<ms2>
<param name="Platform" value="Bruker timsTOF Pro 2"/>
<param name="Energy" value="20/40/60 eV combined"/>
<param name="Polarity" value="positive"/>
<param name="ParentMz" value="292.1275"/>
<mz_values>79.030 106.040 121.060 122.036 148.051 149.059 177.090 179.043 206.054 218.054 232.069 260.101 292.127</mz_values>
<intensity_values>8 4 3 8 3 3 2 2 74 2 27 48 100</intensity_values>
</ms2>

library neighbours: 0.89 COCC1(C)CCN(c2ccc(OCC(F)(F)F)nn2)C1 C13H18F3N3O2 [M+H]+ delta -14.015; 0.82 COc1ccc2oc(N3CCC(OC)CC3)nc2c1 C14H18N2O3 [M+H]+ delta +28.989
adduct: [M+H]+
formula: C12H16F3N3O2
rdbe: 5
groups: methoxy; piperidine; trifluoromethyl
smiles: COC1CCN(c2ccc(OCC(F)(F)F)nn2)CC1
